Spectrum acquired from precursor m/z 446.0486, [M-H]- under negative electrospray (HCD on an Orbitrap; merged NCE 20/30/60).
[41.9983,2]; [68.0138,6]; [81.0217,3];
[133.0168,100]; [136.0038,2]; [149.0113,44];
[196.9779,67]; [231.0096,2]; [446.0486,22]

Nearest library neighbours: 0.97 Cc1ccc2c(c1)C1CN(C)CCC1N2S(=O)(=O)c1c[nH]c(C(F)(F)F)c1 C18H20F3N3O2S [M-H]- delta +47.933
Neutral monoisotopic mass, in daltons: 447.0559
Formula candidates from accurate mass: C19H17N3O6S2 (0.0 ppm), C12H18ClF4NO10 (+0.8 ppm), C25H7F2N5O2 (-2.0 ppm); 173 CHNOPSFCl formulas within 5 ppm
What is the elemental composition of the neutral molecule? C19H17N3O6S2
Connectivity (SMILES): c1(=O)[nH]c2ccc(S(=O)(=O)N(Cc3ccc(OC)cc3OC)c3nccs3)cc2o1
